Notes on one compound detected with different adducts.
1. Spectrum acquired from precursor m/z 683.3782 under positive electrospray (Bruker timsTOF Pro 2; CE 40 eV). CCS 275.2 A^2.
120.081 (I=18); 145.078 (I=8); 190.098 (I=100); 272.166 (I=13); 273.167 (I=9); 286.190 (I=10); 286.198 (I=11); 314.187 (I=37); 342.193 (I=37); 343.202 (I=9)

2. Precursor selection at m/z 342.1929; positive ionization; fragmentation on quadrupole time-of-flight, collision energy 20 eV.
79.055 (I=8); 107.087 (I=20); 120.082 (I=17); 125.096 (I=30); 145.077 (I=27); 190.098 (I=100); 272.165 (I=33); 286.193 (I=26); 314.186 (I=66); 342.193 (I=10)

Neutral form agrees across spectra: 341.1855 from 683.3782 as [2M+H]+; 341.1856 from 342.1929 as [M+H]+.
FORMULA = C18H23N5O2
FRAGMENTS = from the [2M+H]+ precursor, 342.193 C18H24N5O2+; 272.166 C17H22NO2+; 120.081 C8H10N+
SMILES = O=C(NC1CCCC2OCCC12)C(Cc1ccccc1)n1cnnn1
